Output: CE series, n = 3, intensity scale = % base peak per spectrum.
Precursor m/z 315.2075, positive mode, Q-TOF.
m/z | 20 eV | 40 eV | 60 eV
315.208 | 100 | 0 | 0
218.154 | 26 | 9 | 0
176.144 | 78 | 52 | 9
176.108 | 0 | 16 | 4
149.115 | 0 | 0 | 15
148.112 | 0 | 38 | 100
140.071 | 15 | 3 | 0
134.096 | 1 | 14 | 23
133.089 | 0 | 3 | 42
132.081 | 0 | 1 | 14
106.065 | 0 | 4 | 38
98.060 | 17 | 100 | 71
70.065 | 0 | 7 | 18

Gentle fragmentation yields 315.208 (C19H27N2O2+) as the main ion, while stronger fragmentation makes 148.112 (C10H14N+) the main ion.
{"adduct": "[M+H]+", "fragments": "218.154 C14H20NO+, 176.144 C12H18N+, 176.108 C11H14NO+, 148.112 C10H14N+, 140.071 C7H10NO2+, 134.096 C9H12N+, 133.089 C9H11N+, 132.081 C9H10N+", "formula": "C19H26N2O2", "name": "6-{2-oxo-2-[6-(propan-2-yl)-1,2,3,4-tetrahydroquinolin-1-yl]ethyl}piperidin-2-one", "smiles": "CC(C)c1ccc2c(c1)CCCN2C(=O)CC1CCCC(=O)N1"}
